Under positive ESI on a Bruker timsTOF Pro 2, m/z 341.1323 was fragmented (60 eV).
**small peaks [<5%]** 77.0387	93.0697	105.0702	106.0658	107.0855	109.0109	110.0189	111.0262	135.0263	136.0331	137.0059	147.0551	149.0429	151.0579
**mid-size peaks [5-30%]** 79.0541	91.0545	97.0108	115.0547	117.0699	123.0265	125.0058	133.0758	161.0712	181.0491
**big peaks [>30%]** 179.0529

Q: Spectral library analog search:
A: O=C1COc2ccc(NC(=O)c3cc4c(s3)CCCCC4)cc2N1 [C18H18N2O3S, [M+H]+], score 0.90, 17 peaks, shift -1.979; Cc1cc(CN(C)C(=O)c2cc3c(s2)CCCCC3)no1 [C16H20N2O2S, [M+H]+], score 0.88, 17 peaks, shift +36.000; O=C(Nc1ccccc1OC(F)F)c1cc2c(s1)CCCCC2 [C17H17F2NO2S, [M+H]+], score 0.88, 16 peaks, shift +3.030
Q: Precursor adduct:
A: [M+H]+
Q: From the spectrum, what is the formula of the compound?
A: C19H20N2O2S
Q: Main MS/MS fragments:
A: 179.0529 C10H11OS+, 133.0758 C8H9N2+, 97.0108 C5H5S+
Q: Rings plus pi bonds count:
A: 11
Q: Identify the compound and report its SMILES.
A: O=C1CCc2cc(NC(=O)c3cc4c(s3)CCCCC4)ccc2N1
